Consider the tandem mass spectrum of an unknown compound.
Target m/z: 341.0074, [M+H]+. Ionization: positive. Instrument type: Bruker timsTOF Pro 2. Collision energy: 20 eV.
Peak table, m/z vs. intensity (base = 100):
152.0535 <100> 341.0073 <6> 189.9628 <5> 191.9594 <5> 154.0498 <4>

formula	C12H13BrN4OS
name	4-bromo-N-[1-(1,3-thiazol-2-yl)cyclopentyl]-1H-pyrazole-5-carboxamide
smiles	O=C(NC1(c2nccs2)CCCC1)c1[nH]ncc1Br
